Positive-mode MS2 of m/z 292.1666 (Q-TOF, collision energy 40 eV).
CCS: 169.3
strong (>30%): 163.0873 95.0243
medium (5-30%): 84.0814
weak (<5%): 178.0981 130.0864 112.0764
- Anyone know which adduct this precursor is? [M+H]+
- Determine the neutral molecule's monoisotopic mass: 291.1583
- MolecularFormula: C15H21N3O3
- Substructures: carboxylic acid, amide, pyrrolidine, pyrazole
- Putative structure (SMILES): CC1(C(=O)O)CCN(C(=O)c2ccn(C3CCCC3)n2)C1
